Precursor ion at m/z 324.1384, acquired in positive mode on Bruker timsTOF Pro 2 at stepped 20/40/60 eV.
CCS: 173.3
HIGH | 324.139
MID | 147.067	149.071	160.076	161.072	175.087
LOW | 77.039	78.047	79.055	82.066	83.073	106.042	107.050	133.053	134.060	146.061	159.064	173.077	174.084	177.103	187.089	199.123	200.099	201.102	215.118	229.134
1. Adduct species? [M+H]+
2. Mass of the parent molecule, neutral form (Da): 323.1304
3. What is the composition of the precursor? C15H22N3O3S+
4. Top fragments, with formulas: 201.102 C12H13N2O+, 175.087 C10H11N2O+, 161.072 C9H9N2O+, 160.076 C10H10NO+, 149.071 C8H9N2O+
5. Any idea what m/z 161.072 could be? C9H9N2O+
6. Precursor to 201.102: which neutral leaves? C3H9NO2S
7. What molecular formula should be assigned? C15H21N3O3S
8. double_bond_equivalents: 7
9. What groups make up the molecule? aniline nitrogen, sulfonamide, benzene ring, piperidine
10. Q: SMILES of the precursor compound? Cc1ccc2oc(N3CCC(CNS(C)(=O)=O)CC3)nc2c1
